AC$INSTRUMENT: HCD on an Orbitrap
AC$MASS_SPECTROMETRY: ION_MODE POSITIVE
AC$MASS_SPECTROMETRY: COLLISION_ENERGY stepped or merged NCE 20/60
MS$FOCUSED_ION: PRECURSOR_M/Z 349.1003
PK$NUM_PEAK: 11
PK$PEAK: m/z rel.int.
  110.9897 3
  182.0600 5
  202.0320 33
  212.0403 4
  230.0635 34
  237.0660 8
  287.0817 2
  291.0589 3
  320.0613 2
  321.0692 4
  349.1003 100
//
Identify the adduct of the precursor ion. [M+H]+
Which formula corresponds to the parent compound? C20H16N2O2S
Key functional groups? benzene ring; thiophene; pyrimidine
Structural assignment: c1ccsc1-c1nc2ccccc2c(=O)n1-c1ccc(OCC)cc1
